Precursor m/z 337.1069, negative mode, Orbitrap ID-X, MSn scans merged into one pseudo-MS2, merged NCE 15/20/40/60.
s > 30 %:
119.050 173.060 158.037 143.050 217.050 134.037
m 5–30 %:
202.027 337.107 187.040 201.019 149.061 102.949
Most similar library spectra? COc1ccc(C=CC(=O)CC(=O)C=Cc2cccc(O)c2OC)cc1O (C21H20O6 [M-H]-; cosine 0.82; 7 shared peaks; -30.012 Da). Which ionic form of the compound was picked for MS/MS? [M-H]-. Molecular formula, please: C20H18O5. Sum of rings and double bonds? 12. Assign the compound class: Diarylheptanoids / Linear diarylheptanoids. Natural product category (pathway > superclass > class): Shikimates and Phenylpropanoids / Diarylheptanoids. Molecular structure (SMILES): COc1cc(C=CC(=O)CC(=O)C=Cc2ccc(O)cc2)ccc1O. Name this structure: Demethoxycurcumin. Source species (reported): Curcuma longa, Etlingera elatior and others.
